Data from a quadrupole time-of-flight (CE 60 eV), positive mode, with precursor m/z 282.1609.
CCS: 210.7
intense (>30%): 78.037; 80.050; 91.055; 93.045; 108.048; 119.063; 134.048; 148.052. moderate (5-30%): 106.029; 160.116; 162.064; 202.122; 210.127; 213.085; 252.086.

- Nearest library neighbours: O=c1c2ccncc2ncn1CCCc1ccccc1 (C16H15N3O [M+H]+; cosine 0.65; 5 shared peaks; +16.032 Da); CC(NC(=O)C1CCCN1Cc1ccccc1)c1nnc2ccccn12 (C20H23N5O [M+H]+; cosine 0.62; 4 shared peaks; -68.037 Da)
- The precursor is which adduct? [M+H]+
- Which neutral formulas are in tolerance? C17H19N3O (+2.9 ppm), C15H24NO2P (-3.0 ppm), C11H21F2N3O3 (-5.2 ppm); 14 CHNOPSFCl formulas within 10 ppm
- What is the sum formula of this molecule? C17H19N3O
- Identify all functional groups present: secondary amine; benzene ring; pyridine
- SMILES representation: Cc1noc2ncc(CNC(C)(C)c3ccccc3)cc12
